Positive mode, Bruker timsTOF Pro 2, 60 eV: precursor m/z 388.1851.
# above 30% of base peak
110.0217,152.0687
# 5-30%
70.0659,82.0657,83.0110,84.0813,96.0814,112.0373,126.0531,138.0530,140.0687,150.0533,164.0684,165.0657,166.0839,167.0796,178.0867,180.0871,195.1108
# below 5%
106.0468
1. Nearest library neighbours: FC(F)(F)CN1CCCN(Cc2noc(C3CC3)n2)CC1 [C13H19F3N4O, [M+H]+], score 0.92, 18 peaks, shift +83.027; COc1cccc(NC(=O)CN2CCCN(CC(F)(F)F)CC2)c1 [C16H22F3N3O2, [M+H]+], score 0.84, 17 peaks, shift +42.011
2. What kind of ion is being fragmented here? [M+H]+
3. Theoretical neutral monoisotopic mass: 387.1770
4. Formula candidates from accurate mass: C15H26ClN7O3 (-1.9 ppm), C18H24F3N3O3 (+2.2 ppm), C13H22F5N7O (-7.2 ppm), C17H30N3O3PS (+8.5 ppm), C14H20F3N9O (+9.1 ppm); 79 CHNOPSFCl formulas within 10 ppm
5. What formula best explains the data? C18H24F3N3O3
6. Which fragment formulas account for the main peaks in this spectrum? 178.0867 C10H12NO2+; 152.0687 C6H9F3N+; 140.0687 C5H9F3N+; 126.0531 C4H7F3N+; 110.0217 C3H3F3N+; 84.0813 C5H10N+; 83.0110 C2H2F3+; 82.0657 C5H8N+
7. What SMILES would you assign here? FC(F)(F)CN1CCCN(CC(=O)Nc2ccc3c(c2)OCCCO3)CC1
